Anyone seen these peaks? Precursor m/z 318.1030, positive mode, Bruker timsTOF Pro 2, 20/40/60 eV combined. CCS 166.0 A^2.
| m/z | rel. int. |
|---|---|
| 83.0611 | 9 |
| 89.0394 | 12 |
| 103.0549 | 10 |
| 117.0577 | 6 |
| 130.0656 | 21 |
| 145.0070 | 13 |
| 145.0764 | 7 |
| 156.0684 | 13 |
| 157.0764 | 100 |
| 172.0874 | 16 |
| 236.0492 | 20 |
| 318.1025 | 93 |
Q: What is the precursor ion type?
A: [M+H]+
Q: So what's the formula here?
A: C14H15N5O2S
Q: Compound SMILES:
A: Cc1[nH]ncc1S(=O)(=O)NCc1cccc(-n2cccn2)c1
Q: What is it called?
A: 5-methyl-N-{[3-(1H-pyrazol-1-yl)phenyl]methyl}-1H-pyrazole-4-sulfonamide
